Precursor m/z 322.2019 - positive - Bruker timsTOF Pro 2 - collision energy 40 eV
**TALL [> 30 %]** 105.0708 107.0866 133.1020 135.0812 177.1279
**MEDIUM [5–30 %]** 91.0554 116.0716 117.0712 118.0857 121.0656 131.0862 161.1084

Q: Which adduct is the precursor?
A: [M+H]+
Q: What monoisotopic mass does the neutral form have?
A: 321.1940
Q: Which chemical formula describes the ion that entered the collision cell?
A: C18H28NO4+
Q: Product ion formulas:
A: 177.1279 C12H17O+, 135.0812 C9H11O+, 133.1020 C10H13+, 107.0866 C8H11+, 105.0708 C8H9+
Q: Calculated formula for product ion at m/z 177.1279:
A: C12H17O+
Q: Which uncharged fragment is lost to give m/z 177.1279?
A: C6H11NO3
Q: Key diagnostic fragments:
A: 91.0554 = benzyl/tropylium
Q: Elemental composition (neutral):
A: C18H27NO4
Q: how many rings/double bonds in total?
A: 6
Q: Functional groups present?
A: ester, amide, methoxy, benzene ring
Q: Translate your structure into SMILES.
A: COC(=O)C(C)N(C)C(=O)C(C)Oc1ccc(C(C)C)c(C)c1
